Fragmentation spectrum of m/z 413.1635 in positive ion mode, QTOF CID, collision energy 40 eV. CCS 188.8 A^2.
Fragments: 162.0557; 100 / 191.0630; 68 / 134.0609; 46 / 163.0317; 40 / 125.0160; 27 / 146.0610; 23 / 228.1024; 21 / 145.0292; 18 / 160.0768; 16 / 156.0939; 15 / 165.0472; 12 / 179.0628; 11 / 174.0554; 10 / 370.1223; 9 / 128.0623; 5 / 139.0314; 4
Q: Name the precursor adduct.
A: [M+H]+
Q: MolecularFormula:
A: C23H25ClN2O3
Q: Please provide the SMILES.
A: CN1CC(C(=O)NCC2(c3ccc(Cl)cc3)CCOCC2)c2ccccc2C1=O
